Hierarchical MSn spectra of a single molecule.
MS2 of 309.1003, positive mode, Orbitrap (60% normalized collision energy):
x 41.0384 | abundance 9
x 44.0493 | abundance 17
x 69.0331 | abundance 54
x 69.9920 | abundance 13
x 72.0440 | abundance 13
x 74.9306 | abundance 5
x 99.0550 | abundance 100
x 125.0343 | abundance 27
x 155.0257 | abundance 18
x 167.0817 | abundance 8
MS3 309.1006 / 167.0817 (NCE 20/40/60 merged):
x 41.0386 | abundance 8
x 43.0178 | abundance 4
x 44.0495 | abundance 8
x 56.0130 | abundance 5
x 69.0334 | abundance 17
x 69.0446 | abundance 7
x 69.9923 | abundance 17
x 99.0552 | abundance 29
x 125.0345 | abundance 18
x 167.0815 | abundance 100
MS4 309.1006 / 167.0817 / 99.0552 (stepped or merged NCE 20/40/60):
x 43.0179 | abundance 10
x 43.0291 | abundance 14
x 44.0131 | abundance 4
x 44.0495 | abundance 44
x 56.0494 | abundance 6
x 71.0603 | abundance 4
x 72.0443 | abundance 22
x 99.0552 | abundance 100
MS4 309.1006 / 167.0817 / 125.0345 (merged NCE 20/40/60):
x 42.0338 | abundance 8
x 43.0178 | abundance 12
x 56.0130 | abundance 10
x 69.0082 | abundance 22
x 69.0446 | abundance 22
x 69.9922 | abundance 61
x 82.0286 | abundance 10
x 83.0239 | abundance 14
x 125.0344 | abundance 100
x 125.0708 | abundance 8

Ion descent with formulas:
C15H18ClN2O3+, minus C7H7ClO gives C8H11N2O2+, minus C4H4O gives C4H7N2O+
C15H18ClN2O3+, minus C7H7ClO gives C8H11N2O2+, minus C3H6 gives C5H5N2O2+
Q: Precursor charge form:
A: [M+H]+
Q: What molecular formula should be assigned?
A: C15H17ClN2O3
Q: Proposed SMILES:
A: Cc1cc(NC(=O)CCCOc2ccc(Cl)cc2C)no1
Q: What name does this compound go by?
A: 4-(4-chloro-2-methylphenoxy)-N-(5-methyl-1,2-oxazol-3-yl)butanamide
